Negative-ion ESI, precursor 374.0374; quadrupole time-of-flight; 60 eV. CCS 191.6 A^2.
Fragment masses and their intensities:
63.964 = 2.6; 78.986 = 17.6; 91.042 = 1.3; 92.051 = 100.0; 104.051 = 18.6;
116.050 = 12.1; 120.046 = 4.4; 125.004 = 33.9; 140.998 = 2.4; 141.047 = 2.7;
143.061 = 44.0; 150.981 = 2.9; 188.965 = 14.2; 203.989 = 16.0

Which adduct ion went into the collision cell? [M-H]-
So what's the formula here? C17H14ClN3O3S
Canonical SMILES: CS(=O)(=O)c1cc(NC(=O)c2cnn(-c3ccccc3)c2)ccc1Cl
Q: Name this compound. N-(4-chloro-3-methanesulfonylphenyl)-1-phenyl-1H-pyrazole-4-carboxamide
